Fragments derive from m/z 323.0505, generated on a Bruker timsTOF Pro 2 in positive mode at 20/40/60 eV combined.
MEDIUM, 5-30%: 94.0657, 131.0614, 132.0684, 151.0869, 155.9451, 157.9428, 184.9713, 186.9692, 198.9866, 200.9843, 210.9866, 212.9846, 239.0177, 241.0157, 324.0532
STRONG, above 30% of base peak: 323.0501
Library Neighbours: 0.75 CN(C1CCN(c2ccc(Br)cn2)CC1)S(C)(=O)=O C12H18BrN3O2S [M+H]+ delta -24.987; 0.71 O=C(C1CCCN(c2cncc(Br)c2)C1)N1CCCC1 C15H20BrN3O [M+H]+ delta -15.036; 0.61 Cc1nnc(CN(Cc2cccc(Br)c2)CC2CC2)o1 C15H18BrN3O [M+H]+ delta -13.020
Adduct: [M+H]+
Formula: C13H15BrN4O
Fragments: 239.0177 C10H12BrN2+, 155.9451 C5H3BrN+, 151.0869 C8H11N2O+
Smiles: Cc1noc(C2CCCN(c3cc(Br)ccn3)C2)n1
Name: 4-bromo-2-[3-(3-methyl-1,2,4-oxadiazol-5-yl)piperidin-1-yl]pyridine
